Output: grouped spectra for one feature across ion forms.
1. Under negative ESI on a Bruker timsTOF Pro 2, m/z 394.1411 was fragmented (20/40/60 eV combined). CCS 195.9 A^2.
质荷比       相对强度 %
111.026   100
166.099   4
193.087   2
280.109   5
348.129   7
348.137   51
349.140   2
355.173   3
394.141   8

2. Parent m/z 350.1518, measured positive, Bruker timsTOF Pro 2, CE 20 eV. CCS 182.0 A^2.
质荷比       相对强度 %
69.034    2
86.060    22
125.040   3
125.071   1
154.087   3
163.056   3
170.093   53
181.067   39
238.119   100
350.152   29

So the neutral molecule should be 349.1429 from 394.1411 as [M+HCOO]-; 349.1445 from 350.1518 as [M+H]+.
Formula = C17H20FN3O4
Fragments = from the [M+HCOO]- precursor, 348.137 C17H19FN3O4-; 280.109 C16H14N3O2-; 166.099 C8H12N3O-; 111.026 C6H4FO-
Smiles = Cc1noc(C2CC(O)CN2C(=O)CCCOc2ccc(F)cc2)n1
